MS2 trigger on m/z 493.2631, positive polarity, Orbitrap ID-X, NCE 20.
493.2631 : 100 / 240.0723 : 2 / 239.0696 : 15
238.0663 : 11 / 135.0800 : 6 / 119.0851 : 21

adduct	[M+H]+
formula	C28H36N4O2S
rdbe	13
